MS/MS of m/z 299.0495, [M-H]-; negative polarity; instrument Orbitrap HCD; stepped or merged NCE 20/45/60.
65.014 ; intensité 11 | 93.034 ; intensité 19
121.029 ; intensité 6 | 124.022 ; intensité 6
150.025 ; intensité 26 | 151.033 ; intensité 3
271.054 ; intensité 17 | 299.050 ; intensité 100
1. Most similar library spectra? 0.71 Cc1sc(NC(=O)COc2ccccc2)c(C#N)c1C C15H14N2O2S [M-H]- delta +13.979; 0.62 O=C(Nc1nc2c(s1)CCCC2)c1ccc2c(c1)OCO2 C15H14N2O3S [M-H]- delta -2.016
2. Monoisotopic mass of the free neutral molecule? 300.0569
3. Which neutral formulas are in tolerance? C15H12N2O3S (-0.3 ppm), C13H14FO5P (+1.6 ppm), C10H15F2O6P (-2.2 ppm), C8H12N8OS2 (-2.6 ppm), C12H13FN2O4S (-4.1 ppm); 33 CHNOPSFCl formulas within 5 ppm
4. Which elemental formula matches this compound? C15H12N2O3S
5. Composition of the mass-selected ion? C15H11N2O3S-
6. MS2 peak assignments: 271.054 C14H11N2O2S-; 150.025 C7H6N2S-; 124.022 C6H6NS-; 121.029 C7H5O2-; 93.034 C6H5O-
7. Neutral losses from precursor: CO (carbon monoxide) to 271.054
8. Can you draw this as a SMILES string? Cc1sc(NC(=O)c2ccc3c(c2)OCO3)c(C#N)c1C
